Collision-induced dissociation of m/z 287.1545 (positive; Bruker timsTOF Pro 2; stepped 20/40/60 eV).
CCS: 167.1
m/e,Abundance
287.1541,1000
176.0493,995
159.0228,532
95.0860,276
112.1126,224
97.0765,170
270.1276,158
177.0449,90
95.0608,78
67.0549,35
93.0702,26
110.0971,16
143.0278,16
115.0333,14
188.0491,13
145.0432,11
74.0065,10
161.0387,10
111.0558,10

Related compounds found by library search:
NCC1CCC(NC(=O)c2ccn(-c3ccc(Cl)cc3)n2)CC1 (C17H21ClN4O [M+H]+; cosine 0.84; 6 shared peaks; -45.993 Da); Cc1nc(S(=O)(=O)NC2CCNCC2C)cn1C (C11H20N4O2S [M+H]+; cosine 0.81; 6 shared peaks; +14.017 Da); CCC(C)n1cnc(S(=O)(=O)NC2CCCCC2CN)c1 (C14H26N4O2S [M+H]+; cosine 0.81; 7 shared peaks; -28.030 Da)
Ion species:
[M+H]+
Formula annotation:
C12H22N4O2S
Identify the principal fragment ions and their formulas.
176.0493 C5H10N3O2S+, 159.0228 C5H7N2O2S+, 112.1126 C7H14N+, 97.0765 C5H9N2+, 95.0860 C7H11+
Single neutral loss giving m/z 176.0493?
C7H13N
Q: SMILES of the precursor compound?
Cc1nc(S(=O)(=O)NC2CCCCC2CN)cn1C
